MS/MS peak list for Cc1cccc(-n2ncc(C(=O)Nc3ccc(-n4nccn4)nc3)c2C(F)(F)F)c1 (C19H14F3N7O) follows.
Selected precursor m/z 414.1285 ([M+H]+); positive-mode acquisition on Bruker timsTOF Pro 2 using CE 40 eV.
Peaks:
**major (above 30% of base peak)** 253.0585 [C12H8F3N2O+], 145.0512 [C7H5N4+], 414.1289 [C19H15F3N7O+], 118.0403, 387.1178
**moderate (5-30%)** 367.1124, 374.1165 [C19H13FN7O+], 394.1242 [C19H14F2N7O+]
CCS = 196.0
